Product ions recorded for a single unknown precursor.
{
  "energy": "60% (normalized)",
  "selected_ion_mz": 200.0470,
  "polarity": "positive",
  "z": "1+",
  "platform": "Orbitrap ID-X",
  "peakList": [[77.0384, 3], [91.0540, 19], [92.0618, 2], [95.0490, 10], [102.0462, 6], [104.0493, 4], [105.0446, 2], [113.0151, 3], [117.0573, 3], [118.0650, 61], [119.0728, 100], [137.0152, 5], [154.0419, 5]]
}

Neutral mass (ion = [M+H]+): 200.0470 - 1.0073 = 199.0397 Da.
formula_candidates=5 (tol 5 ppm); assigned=C9H10ClNO2; error=-1.4 ppm; rdbe=5
Product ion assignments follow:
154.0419 C8H9ClN+, loss of formic acid (or H2O + CO) (CH2O2)
137.0152 C8H6Cl+, loss of CH5NO2
119.0728 C8H9N+, loss of CH2ClO2
118.0650 C8H8N+, loss of CH3ClO2
113.0151 C6H6Cl+, loss of C3H5NO2
102.0462 C8H6+, loss of CH5ClNO2
91.0540 C7H7+, loss of C2H4ClNO2; benzyl/tropylium
Substructure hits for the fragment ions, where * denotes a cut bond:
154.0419 *C(N)Cc1ccc(Cl)cc1
137.0152 *C(*)Cc1ccc(Cl)cc1
119.0728 *c1ccc(CC(*)N)cc1
118.0650 *c1ccc(CC(*)N)cc1
Compound: Fenclonine. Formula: C9H10ClNO2. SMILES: NC(Cc1ccc(Cl)cc1)C(=O)O.
